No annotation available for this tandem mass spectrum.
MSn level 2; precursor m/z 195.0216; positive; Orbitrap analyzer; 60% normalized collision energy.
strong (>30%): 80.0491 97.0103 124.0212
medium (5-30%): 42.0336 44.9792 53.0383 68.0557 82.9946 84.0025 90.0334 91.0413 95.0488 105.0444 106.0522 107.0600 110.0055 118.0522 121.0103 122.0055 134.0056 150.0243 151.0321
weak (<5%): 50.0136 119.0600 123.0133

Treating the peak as [M+H]+ leaves a neutral of 195.0216 - 1.0073 = 194.0143 Da.
5 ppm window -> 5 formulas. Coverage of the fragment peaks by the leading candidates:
C6H8FO4P -0.5 ppm, 4%
C8H6N2O2S -3.5 ppm, 98%
C10H7ClO2 +4.5 ppm, 4%
m/z 150.0243 cannot arise from C10H7ClO2, but from C8H6N2O2S it is readily C7H6N2S+.
Chosen: C8H6N2O2S. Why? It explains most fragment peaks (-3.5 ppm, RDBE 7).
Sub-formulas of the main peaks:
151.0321 C7H7N2S+, loss of carbon dioxide (CO2)
150.0243 C7H6N2S+, loss of CHO2
134.0056 C7H4NS+, loss of CH3NO2
84.0025 C4H4S+, loss of C4H3N2O2
82.9946 C4H3S+, loss of C4H4N2O2
Candidate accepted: O=C(O)c1ccc(-c2ccn[nH]2)s1, C8H6N2O2S.
